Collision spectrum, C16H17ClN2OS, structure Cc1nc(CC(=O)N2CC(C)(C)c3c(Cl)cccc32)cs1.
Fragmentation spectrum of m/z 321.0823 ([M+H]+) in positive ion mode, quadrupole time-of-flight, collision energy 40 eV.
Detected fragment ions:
big peaks (above 30% of base peak): m/z 112.0223
mid-size peaks (5-30%): m/z 70.9963 / 140.0169 / 140.0271 / 182.0738
small peaks (below 5%): m/z 208.0527
